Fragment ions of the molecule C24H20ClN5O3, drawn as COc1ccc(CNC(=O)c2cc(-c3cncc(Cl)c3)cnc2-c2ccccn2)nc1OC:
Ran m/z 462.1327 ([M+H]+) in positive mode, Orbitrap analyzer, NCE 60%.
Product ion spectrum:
tall [30-100%]:
294.0436 [C16H9ClN3O+]
medium [5-30%]:
266.0484 [C15H9ClN3+]
short [0-5%]:
239.0373 231.0795 230.0718 [C15H8N3+]
